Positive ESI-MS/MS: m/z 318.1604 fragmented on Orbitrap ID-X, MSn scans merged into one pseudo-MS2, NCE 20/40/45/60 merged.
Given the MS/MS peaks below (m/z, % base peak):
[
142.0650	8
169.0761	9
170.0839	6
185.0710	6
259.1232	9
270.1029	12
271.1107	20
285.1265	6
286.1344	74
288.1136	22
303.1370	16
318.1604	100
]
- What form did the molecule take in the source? [M+H]+
- So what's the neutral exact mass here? 317.1528
- Which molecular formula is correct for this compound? C20H19N3O
- Index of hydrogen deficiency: 13
- Into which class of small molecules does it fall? Organoheterocyclic compounds > Pyrroles > Substituted pyrroles
- Write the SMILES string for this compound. COc1cc(=C2C=c3ccccc3=N2)[nH]c1=Cc1[nH]c(C)cc1C
- Name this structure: Obatoclax
